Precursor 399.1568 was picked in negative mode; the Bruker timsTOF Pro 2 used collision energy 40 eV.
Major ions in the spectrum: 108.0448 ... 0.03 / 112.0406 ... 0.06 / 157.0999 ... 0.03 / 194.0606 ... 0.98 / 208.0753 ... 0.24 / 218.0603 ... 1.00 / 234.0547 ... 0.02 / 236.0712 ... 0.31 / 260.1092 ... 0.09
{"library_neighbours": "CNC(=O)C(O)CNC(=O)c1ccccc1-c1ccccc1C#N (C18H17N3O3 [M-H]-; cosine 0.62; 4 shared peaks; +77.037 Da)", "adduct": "[M+HCOO]-", "formula": "C20H22N2O4", "fragments": "260.1092 C18H14NO-, 236.0712 C15H10NO2-, 218.0603 C15H8NO-, 208.0753 C14H10NO-, 194.0606 C13H8NO-, 112.0406 C5H6NO2-, 108.0448 C6H6NO-", "smiles": "COc1ccccc1-c1ccccc1C(=O)N1CC(O)C(CC(N)=O)C1"}
